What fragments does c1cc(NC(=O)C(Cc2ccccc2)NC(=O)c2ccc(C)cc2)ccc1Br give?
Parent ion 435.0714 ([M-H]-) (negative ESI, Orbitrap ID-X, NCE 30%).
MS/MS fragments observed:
BIG PEAKS: 300.001 [C15H11BrNO-], 169.960 [C6H5BrN-], 264.101 [C17H14NO2-] | MID-SIZE PEAKS: 134.060 [C8H8NO-], 78.918 [Br-] | SMALL PEAKS: 41.998 [CNO-], 435.068 [C23H20BrN2O2-]
